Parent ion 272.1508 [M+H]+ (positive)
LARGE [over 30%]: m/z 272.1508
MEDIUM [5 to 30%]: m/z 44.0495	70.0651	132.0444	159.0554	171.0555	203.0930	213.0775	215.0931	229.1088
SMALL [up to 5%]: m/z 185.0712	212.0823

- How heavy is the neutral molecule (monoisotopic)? 271.1433
- Which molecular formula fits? C14H17N5O
- What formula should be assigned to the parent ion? C14H18N5O+
- Can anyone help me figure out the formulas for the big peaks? 229.1088 C12H13N4O+; 215.0931 C11H11N4O+; 213.0775 C11H9N4O+; 212.0823 C12H10N3O+; 203.0930 C10H11N4O+; 171.0555 C10H7N2O+; 70.0651 C4H8N+; 44.0495 C2H6N+
- For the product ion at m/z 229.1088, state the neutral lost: C2H5N
- Ring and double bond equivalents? 9
- Chemotaxonomic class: Pyridazines and derivatives
- Give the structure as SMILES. n1nc(-c2ccccc2O)cc(N2CCNCC2)c1N
- State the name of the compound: SMARCA-BD ligand 1 for Protac
- Instrument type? Orbitrap ID-X, MSn scans merged into one pseudo-MS2
- Energy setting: merged NCE 20/40/60
